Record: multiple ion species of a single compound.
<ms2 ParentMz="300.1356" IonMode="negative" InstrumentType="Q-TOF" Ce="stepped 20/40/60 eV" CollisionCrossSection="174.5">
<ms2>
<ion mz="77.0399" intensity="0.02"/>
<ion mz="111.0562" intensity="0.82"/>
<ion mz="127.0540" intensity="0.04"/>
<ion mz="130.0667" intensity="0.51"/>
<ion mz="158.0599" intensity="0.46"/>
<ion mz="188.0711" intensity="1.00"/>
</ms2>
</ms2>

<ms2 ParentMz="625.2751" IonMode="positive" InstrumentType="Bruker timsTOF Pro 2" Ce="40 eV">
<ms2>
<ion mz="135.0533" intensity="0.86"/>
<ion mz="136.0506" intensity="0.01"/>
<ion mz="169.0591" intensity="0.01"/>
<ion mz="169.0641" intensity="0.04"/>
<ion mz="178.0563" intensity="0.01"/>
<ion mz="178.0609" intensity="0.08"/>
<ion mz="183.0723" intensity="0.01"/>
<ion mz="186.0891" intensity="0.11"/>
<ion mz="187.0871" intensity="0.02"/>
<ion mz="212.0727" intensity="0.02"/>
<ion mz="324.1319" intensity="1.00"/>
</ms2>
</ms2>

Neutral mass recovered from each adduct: 301.1429 from 300.1356 as [M-H]-, 301.1429 from 625.2751 as [2M+Na]+.
formula	C16H19N3O3
fragments	from the [M-H]- precursor, 188.0711 C11H10NO2-, 158.0599 C10H8NO-, 130.0667 C9H8N-, 127.0540 C10H7-, 111.0562 C5H7N2O-
smiles	Cc1nc(NC(=O)NC2(CO)CCc3ccccc32)oc1C
